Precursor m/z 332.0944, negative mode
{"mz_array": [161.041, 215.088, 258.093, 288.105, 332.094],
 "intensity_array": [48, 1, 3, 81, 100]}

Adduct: [M-H]-
Neutral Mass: 333.1013
Formula: C17H16FNO5
Fragments: 288.105 C16H15FNO3-; 258.093 C15H13FNO2-; 161.041 C10H6FO-
Groups: carboxylic acid; amide; benzene ring; furan; aryl fluoride
Smiles: C(=O)(O)C1(NC(=O)c2ccc(-c3ccc(F)cc3)o2)CCOCC1
Instrument: Bruker timsTOF Pro 2
Collision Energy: 20 eV
Ccs: 181.8
